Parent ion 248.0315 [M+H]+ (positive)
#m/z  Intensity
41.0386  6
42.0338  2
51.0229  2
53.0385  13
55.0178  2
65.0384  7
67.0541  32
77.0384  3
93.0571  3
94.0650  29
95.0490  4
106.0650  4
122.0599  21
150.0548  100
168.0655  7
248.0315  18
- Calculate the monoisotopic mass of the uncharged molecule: 247.0246
- Give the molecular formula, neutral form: C8H10NO6P
- What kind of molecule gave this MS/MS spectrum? Organoheterocyclic compounds > Pyridines and derivatives > Pyridine carboxaldehydes
- What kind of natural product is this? Alkaloids / Nicotinic acid alkaloids / Pyridine alkaloids
- Inferred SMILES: C(=O)c1c(COP(=O)(O)O)cnc(C)c1O
- Name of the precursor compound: pyridoxal phosphate
- Found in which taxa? Homo sapiens, Escherichia coli
- MS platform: Orbitrap ID-X, MSn scans merged into one pseudo-MS2
- CE: stepped or merged NCE 20/30/40/60
